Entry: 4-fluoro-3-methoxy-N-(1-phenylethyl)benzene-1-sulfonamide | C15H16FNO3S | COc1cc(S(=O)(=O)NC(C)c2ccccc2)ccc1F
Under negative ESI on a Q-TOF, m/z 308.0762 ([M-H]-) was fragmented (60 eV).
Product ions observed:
ABUNDANT at m/z 126.013 110.017.
LESS ABUNDANT at m/z 125.041 105.034 90.011 89.003.
LOW ABUNDANCE at m/z 214.066 75.024.
Ion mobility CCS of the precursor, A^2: 167.7
